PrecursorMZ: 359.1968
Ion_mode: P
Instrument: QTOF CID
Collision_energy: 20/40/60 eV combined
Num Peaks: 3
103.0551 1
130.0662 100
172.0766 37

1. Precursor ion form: [M+H]+
2. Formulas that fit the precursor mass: C20H26N2O4 (+0.7 ppm), C13H26N8O2S (-1.2 ppm), C10H28Cl2N10 (+5.5 ppm), C14H28F2N2O6 (-5.6 ppm); 53 CHNOPSFCl formulas within 10 ppm
3. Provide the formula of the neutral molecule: C20H26N2O4
4. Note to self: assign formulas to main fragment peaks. 172.0766 C11H10NO+, 130.0662 C9H8N+
5. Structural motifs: carboxylic acid, amide, benzene ring
6. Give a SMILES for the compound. CC(=O)N1C=Cc2ccccc2C1CC(=O)NCC(CC(C)C)C(=O)O
